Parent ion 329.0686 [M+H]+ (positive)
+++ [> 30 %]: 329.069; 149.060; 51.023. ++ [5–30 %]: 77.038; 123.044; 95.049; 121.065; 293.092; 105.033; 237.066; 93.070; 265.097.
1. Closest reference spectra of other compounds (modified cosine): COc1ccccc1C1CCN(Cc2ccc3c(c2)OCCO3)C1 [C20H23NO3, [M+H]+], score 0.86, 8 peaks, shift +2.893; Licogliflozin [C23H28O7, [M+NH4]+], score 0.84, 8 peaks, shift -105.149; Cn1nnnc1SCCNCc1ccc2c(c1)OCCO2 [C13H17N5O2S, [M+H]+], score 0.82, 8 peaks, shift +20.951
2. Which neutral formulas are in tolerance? C17H13ClN2O3 (-0.4 ppm), C9H16F4O6S (+2.9 ppm), C11H8N10OS (+3.0 ppm), C12H13ClF4N2O2 (+3.5 ppm), C6H16Cl2F2N6O3 (-4.8 ppm); 44 CHNOPSFCl formulas within 5 ppm
3. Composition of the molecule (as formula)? C17H13ClN2O3
4. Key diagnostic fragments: 105.033 = benzoyl, 77.038 = phenyl
5. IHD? 12
6. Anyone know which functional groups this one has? ketone; benzene ring; imidazole; aryl chloride
7. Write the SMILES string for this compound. c1cc2c(cc1C(=O)Cn1c(Cl)nc3ccccc31)OCCO2
8. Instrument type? Orbitrap ID-X, MSn scans merged into one pseudo-MS2
9. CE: NCE 20/40/45/60 merged
